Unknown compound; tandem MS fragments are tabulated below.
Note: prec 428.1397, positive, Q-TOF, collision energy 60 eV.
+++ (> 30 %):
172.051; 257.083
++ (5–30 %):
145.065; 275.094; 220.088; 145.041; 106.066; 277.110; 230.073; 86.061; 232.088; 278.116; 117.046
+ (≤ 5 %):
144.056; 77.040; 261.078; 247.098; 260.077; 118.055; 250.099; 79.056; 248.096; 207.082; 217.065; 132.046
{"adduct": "[M+H]+", "neutral_mass": "427.1314", "fragments": "277.110 C16H13N4O+, 275.094 C16H11N4O+, 257.083 C16H9N4+, 172.051 C9H6N3O+, 144.056 C8H6N3+, 106.066 C7H8N+, 86.061 C4H8NO+, 77.040 C6H5+", "diagnostic_ions": "77.040 = phenyl", "formula": "C20H21N5O4S", "rdbe": "13", "smiles": "Cc1ccc(NC(=O)c2cnn(-c3cccnc3)c2)cc1S(=O)(=O)N1CCOCC1"}
